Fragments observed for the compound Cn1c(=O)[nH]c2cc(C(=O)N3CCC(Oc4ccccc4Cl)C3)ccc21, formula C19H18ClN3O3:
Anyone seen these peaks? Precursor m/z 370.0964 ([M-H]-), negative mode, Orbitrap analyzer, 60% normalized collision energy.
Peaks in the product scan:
126.995: 1.00
146.048: 0.87
242.094: 0.75
149.035: 0.31
147.056: 0.29
202.062: 0.12
41.998: 0.09
227.070: 0.09
186.067: 0.05
175.051: 0.04
240.078: 0.04
162.043: 0.04
121.041: 0.04
122.048: 0.03
200.047: 0.03
172.051: 0.03
135.020: 0.03
135.033: 0.02
163.015: 0.02
132.033: 0.02
